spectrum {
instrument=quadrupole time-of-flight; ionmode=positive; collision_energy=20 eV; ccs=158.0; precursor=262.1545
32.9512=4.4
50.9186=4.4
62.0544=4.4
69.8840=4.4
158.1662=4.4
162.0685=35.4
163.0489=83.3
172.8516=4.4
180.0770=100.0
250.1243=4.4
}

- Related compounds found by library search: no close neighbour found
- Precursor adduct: [M+H]+
- MolecularFormula: C14H19N3O2
- Precursor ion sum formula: C14H20N3O2+
- Ring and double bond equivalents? 7
- What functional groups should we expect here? amide, pyridine
- Putative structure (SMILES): CC(N(C)C(=O)c1cccc(C(N)=O)n1)C1(C)CC1
